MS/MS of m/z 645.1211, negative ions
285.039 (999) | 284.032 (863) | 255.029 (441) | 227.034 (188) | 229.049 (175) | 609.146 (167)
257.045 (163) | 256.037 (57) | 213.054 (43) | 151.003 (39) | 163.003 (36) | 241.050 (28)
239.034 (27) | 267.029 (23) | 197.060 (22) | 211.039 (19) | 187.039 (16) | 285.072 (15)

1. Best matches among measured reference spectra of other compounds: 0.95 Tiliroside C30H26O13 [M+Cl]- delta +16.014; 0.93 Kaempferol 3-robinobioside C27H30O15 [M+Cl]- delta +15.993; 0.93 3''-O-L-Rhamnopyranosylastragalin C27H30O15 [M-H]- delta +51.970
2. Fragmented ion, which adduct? [M+Cl]-
3. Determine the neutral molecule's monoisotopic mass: 610.1534
4. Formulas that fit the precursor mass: C17H30ClF6N6O7P (+1.8 ppm), C15H36ClFN6O12S2 (+1.9 ppm), C44H22N2S (+2.2 ppm), C25H28F5N2O8P (+2.2 ppm), C27H30O16 (-2.8 ppm); 512 CHNOPSFCl formulas within 5 ppm
5. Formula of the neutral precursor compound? C27H30O16
6. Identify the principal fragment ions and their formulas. 285.039 C15H9O6-; 284.032 C15H8O6-; 257.045 C14H9O5-; 256.037 C14H8O5-; 255.029 C14H7O5-
7. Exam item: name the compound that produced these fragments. Kaempferol 3-O-gentiobioside
8. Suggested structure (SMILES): C(OC1OC(CO)C(O)C(O)C1O)C1OC(Oc2c(-c3ccc(O)cc3)oc3cc(O)cc(O)c3c2=O)C(O)C(O)C1O
9. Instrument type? Orbitrap ID-X
10. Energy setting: NCE 15/20/60 merged
